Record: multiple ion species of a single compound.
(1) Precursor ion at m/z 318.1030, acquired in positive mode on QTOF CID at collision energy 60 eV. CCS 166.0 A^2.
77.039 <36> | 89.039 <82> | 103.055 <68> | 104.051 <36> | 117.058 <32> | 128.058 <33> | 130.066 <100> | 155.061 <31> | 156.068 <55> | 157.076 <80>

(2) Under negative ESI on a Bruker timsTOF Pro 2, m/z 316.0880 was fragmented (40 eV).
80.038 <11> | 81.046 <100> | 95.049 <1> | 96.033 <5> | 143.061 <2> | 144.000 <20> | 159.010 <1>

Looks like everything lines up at 317.0957 from 318.1030 as [M+H]+, 317.0953 from 316.0880 as [M-H]- neutral.
What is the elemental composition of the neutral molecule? C14H15N5O2S
Main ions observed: from the [M+H]+ precursor, 157.076 C10H9N2+; 156.068 C10H8N2+; 155.061 C10H7N2+; 89.039 C7H5+; 77.039 C6H5+
Which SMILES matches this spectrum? Cc1[nH]ncc1S(=O)(=O)NCc1cccc(-n2cccn2)c1
